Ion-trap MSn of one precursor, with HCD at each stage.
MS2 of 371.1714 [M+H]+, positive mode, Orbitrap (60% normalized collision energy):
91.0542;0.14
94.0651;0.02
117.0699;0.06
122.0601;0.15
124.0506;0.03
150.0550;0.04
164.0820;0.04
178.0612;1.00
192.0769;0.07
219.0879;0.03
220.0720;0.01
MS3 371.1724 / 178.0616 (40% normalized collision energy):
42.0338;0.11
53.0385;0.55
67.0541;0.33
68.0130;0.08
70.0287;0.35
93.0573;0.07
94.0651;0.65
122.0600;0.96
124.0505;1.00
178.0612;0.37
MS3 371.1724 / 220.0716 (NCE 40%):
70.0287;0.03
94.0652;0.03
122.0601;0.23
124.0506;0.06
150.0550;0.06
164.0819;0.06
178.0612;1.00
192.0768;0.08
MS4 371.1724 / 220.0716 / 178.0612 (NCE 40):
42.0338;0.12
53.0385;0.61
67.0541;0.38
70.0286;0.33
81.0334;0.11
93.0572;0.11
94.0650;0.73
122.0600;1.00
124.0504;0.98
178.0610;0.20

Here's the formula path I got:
C19H23N4O4+, minus C11H15NO2 gives C8H8N3O2+
C19H23N4O4+, minus C9H13NO gives C10H10N3O3+, minus C2H2O gives C8H8N3O2+
FORMULA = C19H22N4O4
SMILES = Cc1[nH]c2cc(=O)[nH]n2c(=O)c1CCC(=O)NC(CO)Cc1ccccc1
